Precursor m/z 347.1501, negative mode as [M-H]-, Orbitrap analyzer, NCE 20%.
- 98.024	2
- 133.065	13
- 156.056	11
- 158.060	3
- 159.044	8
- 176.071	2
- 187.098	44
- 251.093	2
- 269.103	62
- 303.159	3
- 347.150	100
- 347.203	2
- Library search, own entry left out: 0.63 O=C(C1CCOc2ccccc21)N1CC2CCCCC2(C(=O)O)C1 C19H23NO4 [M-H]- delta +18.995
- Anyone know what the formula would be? C20H20N4O2
- Molecular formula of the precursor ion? C20H19N4O2-
- What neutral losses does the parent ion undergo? C6H6 (benzene) to 269.103
- Give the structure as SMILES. Cn1cc(-c2ncccc2CNC(=O)CCC(=O)c2ccccc2)cn1
